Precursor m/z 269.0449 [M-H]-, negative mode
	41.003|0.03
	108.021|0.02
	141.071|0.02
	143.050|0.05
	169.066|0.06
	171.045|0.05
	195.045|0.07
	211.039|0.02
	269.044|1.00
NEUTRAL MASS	270.0528
FORMULA	C15H10O5
PRECURSOR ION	C15H9O5-
NP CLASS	Shikimates and Phenylpropanoids > Flavonoids
SMILES	O=c1c(O)c(-c2ccccc2)oc2cc(O)cc(O)c12
NAME	Galangin
INSTRUMENT	Orbitrap ID-X, MSn scans merged into one pseudo-MS2
COLLISION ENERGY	merged NCE 20/40/45/60
